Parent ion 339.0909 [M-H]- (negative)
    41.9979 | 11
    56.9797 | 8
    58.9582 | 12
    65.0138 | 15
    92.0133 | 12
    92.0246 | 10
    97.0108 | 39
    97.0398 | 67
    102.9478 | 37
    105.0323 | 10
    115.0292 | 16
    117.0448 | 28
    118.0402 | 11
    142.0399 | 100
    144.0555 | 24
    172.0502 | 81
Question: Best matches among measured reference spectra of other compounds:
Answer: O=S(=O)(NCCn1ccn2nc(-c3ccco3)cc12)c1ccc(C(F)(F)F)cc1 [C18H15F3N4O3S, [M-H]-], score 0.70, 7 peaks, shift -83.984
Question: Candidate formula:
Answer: C17H16N4O2S
Question: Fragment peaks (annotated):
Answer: 172.0502 C9H6N3O-; 142.0399 C8H4N3-; 97.0108 C5H5S-
Question: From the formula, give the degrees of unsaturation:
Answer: 12
Question: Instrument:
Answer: Orbitrap ID-X
Question: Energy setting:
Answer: 60% (normalized)
